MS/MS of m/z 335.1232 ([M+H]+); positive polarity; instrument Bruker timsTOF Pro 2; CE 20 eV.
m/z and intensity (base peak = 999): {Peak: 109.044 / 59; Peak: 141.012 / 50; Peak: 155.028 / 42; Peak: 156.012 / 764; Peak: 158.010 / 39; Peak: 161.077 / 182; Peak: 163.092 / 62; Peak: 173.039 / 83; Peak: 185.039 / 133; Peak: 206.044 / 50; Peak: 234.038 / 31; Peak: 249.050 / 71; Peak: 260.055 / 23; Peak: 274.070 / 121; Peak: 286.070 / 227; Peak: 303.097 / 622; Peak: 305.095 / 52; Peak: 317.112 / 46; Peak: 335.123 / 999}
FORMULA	C17H19FN2O2S
SMILES	COCc1nc(C(=O)N2CCCCC2c2ccc(F)cc2)cs1
